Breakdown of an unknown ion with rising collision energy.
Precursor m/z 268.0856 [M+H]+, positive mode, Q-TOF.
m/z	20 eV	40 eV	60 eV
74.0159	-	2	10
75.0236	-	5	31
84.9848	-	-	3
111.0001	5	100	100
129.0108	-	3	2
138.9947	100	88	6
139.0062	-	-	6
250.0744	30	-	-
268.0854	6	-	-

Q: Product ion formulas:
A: 250.0744 C12H13ClN3O+; 111.0001 C6H4Cl+; 75.0236 C6H3+
Q: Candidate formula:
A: C12H14ClN3O2
Q: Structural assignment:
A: c1(N(C)C(C)CO)nnc(-c2cccc(Cl)c2)o1
Q: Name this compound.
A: (2R)-2-{[5-(3-chlorophenyl)-1,3,4-oxadiazol-2-yl](methyl)amino}propan-1-ol
